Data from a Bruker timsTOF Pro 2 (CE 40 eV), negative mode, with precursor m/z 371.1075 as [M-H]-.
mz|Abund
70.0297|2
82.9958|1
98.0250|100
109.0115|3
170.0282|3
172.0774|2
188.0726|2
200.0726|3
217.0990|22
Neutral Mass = 372.1144
Candidate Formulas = C19H20N2O4S (+1.1 ppm), C22H17ClN4 (+1.6 ppm), C22H19F3S (-3.2 ppm), C15H16N8O2S (+8.3 ppm); 126 CHNOPSFCl formulas within 10 ppm
Formula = C19H20N2O4S
Smiles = O=C(O)CC(NC(=O)C1CC(=O)N(Cc2ccccc2)C1)c1cccs1
